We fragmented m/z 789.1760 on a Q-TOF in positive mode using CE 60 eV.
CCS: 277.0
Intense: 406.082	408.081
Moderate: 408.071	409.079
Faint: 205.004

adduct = [2M+Na]+
formula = C21H18ClNO4
fragments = 406.082 C21H18ClNNaO4+
